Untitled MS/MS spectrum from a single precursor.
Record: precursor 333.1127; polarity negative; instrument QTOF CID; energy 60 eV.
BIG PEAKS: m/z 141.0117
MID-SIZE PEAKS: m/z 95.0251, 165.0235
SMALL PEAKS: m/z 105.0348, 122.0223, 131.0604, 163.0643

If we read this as [M-H]-, the neutral should be 333.1127 + 1.0073 = 334.1200 Da.
Accurate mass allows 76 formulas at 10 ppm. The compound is C16H19ClN4O2 (+1.0 ppm, 9 rings plus double bonds).
Working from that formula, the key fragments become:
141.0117 C7H6ClO-, loss of C9H12N4O
105.0348 C7H5O-, loss of C9H13ClN4O
Cleaved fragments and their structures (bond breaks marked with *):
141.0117 *Oc1cc(C)ccc1Cl
105.0348 *Oc1cc(C)ccc1*
The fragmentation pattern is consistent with Cc1ccc(Cl)c(OC(C)C(=O)Nc2nnc3n2CCCC3)c1, formula C16H19ClN4O2.
